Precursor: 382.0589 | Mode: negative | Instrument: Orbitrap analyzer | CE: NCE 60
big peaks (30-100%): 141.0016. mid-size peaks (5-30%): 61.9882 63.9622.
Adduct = [M-H]-
Neutral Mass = 383.0661
Formula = C17H18FNO4S2
Smiles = c1c(F)cccc1CS(=O)(=O)N1CCC(S(=O)(=O)c2ccccc2)C1
